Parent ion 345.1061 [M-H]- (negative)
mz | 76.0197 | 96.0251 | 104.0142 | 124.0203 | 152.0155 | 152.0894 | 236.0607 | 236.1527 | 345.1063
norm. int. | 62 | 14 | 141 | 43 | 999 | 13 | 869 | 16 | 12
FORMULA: C18H16F2N2O3
FRAGMENTS: 236.0607 C11H9FN2O3-; 152.0155 C7H3FNO2-; 124.0203 C6H3FNO-; 104.0142 C6H2NO-
SMILES: c1ccc(COc2ccc(NC(=O)C3CCC(=O)N3)cc2F)cc1F
INSTRUMENT: Bruker timsTOF Pro 2
COLLISION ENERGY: stepped 20/40/60 eV
CCS: 188.3
